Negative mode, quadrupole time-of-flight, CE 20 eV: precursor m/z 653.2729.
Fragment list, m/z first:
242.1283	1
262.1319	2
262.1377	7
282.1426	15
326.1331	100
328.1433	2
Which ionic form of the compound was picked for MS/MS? [2M-H]-. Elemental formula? C15H19F2N3O3. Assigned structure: Cn1nccc1C(NC(=O)CC12CCCCC1C2(F)F)C(=O)O.
